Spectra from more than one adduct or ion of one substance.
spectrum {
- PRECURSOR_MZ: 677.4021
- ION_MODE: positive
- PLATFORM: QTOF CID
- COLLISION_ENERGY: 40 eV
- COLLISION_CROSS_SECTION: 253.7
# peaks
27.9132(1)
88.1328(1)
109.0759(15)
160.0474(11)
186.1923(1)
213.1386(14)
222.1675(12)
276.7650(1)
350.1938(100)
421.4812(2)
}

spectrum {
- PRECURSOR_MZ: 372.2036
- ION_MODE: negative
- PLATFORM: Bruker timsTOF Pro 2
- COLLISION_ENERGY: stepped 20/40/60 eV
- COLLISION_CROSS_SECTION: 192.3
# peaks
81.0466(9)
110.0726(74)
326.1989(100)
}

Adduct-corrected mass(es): 327.2064 from 677.4021 as [2M+Na]+; 327.2054 from 372.2036 as [M+HCOO]-.
1. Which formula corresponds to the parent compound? C18H25N5O
2. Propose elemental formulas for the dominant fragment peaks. from the [M+HCOO]- precursor, 326.1989 C18H24N5O-; 110.0726 C5H8N3-; 81.0466 C4H5N2-
3. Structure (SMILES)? Cc1cc(CNC(=O)NCC2CN(C)CC2c2ccccc2)[nH]n1
4. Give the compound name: rac-1-[(3-methyl-1H-pyrazol-5-yl)methyl]-3-{[(3R,4R)-1-methyl-4-phenylpyrrolidin-3-yl]methyl}urea
